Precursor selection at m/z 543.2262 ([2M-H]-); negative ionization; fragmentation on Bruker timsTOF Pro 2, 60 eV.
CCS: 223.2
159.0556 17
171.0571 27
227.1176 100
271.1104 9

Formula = C15H16N2O3
Groups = carboxylic acid, amide, benzene ring, indole, piperidine
Smiles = O=C(O)C1CCCN(C(=O)c2ccc3[nH]ccc3c2)C1
